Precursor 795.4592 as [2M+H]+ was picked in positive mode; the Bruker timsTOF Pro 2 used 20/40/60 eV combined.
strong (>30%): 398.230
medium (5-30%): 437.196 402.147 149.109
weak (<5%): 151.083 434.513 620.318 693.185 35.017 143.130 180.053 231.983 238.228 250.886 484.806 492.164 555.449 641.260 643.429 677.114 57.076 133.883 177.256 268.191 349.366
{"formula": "C24H31NO4", "groups": "amide, methoxy, benzene ring", "smiles": "COc1ccc(C2CCCCCN2C(=O)CCc2cc(OC)ccc2OC)cc1", "name": "3-(2,5-dimethoxyphenyl)-1-[2-(4-methoxyphenyl)azepan-1-yl]propan-1-one"}
